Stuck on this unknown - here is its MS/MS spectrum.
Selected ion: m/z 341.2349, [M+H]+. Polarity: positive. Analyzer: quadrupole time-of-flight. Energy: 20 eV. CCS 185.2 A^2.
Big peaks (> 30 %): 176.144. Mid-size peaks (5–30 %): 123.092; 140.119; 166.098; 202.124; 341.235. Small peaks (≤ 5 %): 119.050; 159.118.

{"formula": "C20H28N4O", "groups": "urea; benzene ring; piperidine; pyrazole", "smiles": "Cc1ccc(C2CCCCN2C(=O)NC(C)Cc2cc(C)[nH]n2)cc1"}
